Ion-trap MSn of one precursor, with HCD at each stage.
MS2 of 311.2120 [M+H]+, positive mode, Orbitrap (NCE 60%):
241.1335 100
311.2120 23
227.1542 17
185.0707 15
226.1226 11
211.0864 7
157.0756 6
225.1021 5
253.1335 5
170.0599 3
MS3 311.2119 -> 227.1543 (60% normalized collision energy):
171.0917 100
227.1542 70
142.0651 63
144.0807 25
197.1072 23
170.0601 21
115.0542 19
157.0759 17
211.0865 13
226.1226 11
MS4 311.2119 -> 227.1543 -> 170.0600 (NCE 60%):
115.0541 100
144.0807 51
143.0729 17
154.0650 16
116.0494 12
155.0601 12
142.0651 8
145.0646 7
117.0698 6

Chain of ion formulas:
C20H27N2O+ -(C5H8O)-> C15H19N2+
Formula	C20H26N2O
Class	Quinolines and derivatives / Benzoquinolines
Smiles	CCCCCNc1c2c(nc3ccccc13)CC(C)(C)CC2=O
